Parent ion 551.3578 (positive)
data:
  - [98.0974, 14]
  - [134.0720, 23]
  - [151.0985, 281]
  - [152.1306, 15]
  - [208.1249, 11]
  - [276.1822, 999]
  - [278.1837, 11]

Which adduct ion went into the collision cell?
[2M+H]+
Monoisotopic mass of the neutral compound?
275.1746
Formula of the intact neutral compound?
C14H21N5O
Product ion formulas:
276.1822 C14H22N5O+; 151.0985 C7H11N4+
What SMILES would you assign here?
CC1=CCCN(C(=O)C2Cn3c(C)nnc3CN2C)C1
Instrument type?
Bruker timsTOF Pro 2
Collision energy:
stepped 20/40/60 eV
Collision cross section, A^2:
250.3
